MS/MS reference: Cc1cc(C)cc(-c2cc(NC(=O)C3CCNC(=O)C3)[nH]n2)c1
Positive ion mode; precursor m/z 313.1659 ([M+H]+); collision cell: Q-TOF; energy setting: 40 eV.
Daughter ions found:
m=98.0605;h=140
m=126.0555;h=240
m=131.0735;h=27
m=146.0974;h=73
m=147.0938;h=39
m=171.0921;h=49
m=188.1189;h=1000
m=238.1341;h=61
m=267.1608;h=83
